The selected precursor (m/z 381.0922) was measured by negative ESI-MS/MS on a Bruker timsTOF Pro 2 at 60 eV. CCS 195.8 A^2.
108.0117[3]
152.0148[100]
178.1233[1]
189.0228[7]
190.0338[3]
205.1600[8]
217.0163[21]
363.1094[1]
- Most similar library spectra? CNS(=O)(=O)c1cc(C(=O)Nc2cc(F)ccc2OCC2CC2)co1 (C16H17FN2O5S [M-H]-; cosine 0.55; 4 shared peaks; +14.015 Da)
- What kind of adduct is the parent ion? [M-H]-
- Formulas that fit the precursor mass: C17H19FN2O5S (-1.0 ppm), C17H25ClF2OS2 (-2.3 ppm), C15H19ClN6O2S (+4.2 ppm); 170 CHNOPSFCl formulas within 10 ppm
- Chemical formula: C17H19FN2O5S
- Which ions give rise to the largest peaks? 152.0148 C7H3FNO2-, 108.0117 C2H6NO2S-
- Canonical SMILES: CN(C)S(=O)(=O)c1cc(C(=O)Nc2ccc(F)cc2OCC2CC2)co1
